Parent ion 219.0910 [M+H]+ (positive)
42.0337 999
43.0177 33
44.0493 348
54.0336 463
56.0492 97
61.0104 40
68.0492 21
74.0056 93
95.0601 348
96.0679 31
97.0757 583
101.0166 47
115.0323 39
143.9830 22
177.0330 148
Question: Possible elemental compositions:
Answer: C7H14N4O2S (-0.1 ppm), C5H8F2N8 (-1.3 ppm), C7H11F5N2 (-2.4 ppm), C15H10N2 (-3.1 ppm)
Question: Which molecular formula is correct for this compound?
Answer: C7H14N4O2S
Question: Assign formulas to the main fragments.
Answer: 101.0166 C3H5N2S+; 97.0757 C5H9N2+; 95.0601 C5H7N2+; 44.0493 C2H6N+; 42.0337 C2H4N+
Question: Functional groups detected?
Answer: primary amine, sulfonamide, imidazole
Question: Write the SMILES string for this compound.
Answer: N(CCN)S(=O)(=O)c1cn(C)c(C)n1
Question: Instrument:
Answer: Orbitrap ID-X
Question: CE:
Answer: 60% (normalized)
